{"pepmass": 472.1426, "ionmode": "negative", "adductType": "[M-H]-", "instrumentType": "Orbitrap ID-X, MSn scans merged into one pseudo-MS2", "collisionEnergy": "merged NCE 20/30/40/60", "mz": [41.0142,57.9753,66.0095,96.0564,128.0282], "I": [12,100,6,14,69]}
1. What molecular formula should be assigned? C23H22F3N5OS
2. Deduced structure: CCc1nc2sc(C(c3ccc(F)c(F)c3)N3CCN(c4ccc(F)cc4)CC3)c(O)n2n1
